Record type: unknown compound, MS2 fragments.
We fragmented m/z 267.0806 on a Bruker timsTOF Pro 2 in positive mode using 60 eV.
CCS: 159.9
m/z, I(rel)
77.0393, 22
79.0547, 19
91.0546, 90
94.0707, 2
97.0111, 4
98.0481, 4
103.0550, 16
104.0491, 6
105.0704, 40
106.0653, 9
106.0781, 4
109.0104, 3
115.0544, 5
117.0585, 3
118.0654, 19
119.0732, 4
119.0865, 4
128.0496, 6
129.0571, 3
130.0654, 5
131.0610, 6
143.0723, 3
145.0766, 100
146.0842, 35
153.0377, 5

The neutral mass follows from [M+H]+ as 267.0806 - 1.0073 = 266.0733 Da.
Taking C12H14N2O3S from the 33 candidates at 10 ppm (+3.0 ppm error, RDBE 7).
Peak-by-peak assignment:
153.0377 C8H9OS+, loss of C4H6N2O2
105.0704 C8H9+, loss of C4H6N2O3S
103.0550 C8H7+, loss of C4H8N2O3S
91.0546 C7H7+, loss of C5H8N2O3S
77.0393 C6H5+, loss of C6H10N2O3S; phenyl
Our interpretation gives 3-[(3,4-dimethylbenzenesulfonyl)methyl]-5-methyl-1,2,4-oxadiazole (C12H14N2O3S): Cc1nc(CS(=O)(=O)c2ccc(C)c(C)c2)no1
